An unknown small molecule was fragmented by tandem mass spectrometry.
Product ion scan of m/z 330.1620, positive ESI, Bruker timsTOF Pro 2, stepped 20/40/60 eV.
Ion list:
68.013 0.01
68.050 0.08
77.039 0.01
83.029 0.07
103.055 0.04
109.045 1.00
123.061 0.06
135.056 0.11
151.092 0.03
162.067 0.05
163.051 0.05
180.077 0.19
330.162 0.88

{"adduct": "[M+H]+", "neutral_mass": "329.1540", "formula": "C18H20FN3O2", "rdbe": "10", "smiles": "CC(C)(CNC(=O)c1cc(=O)[nH]c(C2CC2)n1)c1ccccc1F"}
